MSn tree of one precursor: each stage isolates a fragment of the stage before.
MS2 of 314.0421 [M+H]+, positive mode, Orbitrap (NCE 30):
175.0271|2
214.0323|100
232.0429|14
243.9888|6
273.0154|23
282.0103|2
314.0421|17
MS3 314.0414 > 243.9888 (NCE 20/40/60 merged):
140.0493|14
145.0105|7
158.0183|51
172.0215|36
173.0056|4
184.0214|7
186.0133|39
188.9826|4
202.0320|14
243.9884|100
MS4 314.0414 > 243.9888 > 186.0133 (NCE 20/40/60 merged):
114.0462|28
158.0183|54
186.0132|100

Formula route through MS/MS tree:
C15H12N3OS2+ -(C3H6N2)-> C12H6NOS2+
FORMULA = C15H11N3OS2
SMILES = c1sc2nc3n(c(=O)c2c1-c1ccccc1)N=C(C)CS3
